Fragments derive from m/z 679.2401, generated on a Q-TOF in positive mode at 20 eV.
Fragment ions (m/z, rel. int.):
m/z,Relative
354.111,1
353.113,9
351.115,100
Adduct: [2M+Na]+
Formula: C18H20N2O2S
